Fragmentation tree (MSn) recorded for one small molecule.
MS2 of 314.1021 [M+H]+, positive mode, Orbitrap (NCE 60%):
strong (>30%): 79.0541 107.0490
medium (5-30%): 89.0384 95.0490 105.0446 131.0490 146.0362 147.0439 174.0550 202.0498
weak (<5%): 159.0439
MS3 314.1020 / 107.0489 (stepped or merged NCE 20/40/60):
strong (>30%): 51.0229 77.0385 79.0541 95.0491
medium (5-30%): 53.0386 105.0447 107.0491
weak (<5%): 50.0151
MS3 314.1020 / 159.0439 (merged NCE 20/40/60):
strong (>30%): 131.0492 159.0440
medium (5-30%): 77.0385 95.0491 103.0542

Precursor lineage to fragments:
C17H16NO5+, minus C10H9NO4 gives C7H7O+
Which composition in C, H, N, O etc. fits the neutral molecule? C17H15NO5. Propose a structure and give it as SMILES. O=C(NCCC(O)c1ccco1)c1cc(=O)c2ccccc2o1.
